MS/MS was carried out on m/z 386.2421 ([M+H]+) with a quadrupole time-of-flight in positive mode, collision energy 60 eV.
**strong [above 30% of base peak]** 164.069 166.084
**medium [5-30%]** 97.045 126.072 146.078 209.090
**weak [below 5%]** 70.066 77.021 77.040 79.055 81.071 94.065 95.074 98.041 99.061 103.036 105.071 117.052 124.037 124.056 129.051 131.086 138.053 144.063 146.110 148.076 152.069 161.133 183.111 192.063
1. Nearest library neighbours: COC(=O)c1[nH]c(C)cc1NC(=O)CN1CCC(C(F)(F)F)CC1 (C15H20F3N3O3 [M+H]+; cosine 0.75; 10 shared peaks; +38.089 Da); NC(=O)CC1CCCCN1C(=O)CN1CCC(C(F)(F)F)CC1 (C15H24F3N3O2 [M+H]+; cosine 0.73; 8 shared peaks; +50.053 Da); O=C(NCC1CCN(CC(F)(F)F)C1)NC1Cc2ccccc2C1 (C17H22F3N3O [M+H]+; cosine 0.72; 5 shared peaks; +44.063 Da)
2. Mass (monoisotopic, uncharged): 385.2341
3. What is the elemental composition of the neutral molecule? C20H30F3N3O
4. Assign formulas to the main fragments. 166.084 C7H11F3N+; 164.069 C7H9F3N+; 146.078 C7H10F2N+
5. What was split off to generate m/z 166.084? C13H20N2O
6. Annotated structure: CC(C)(C)c1cccc(CCNC(=O)N2CCC(C(F)(F)F)C(CN)C2)c1
